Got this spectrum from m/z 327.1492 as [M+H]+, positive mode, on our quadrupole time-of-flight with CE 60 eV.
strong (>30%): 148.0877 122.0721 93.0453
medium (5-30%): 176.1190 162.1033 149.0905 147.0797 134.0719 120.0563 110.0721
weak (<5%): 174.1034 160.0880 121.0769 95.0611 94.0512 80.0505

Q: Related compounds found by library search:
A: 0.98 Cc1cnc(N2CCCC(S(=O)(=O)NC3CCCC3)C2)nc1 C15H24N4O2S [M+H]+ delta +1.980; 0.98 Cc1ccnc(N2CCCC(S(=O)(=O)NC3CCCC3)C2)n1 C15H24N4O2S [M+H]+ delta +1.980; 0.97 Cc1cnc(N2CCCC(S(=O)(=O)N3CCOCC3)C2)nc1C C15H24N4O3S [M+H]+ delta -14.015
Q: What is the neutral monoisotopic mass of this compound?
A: 326.1413
Q: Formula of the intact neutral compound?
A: C14H22N4O3S
Q: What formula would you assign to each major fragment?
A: 176.1190 C10H14N3+, 162.1033 C9H12N3+, 148.0877 C8H10N3+, 122.0721 C6H8N3+, 93.0453 C5H5N2+
Q: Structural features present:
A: sulfonamide, piperidine, morpholine, pyrimidine
Q: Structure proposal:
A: Cc1ccnc(N2CCCC(S(=O)(=O)N3CCOCC3)C2)n1
